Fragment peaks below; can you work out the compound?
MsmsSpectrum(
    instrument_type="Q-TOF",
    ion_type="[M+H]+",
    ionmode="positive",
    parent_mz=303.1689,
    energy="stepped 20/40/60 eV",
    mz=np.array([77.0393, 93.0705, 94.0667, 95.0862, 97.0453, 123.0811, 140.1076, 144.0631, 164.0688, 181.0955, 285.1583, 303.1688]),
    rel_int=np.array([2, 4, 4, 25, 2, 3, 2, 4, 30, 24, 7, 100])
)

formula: C15H21F3N2O
name: rac-N-{[(1R,5S)-5-(trifluoromethyl)-3-azabicyclo[3.1.0]hexan-1-yl]methyl}spiro[3.3]heptane-2-carboxamide
smiles: O=C(NCC12CNCC1(C(F)(F)F)C2)C1CC2(CCC2)C1
